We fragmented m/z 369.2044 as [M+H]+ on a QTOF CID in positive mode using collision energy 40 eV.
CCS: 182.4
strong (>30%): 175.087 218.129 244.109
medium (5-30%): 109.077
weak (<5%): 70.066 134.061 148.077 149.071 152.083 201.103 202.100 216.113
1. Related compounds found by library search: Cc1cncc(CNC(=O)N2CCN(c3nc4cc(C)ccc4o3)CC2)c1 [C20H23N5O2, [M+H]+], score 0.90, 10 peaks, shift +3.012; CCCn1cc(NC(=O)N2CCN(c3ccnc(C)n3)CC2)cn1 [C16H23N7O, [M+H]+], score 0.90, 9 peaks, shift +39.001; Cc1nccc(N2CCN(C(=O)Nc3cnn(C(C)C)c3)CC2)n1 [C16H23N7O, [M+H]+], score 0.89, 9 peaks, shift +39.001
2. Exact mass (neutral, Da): 368.1961
3. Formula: C19H24N6O2
4. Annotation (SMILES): Cc1ccc2oc(N3CCN(C(=O)NCCc4cnn(C)c4)CC3)nc2c1
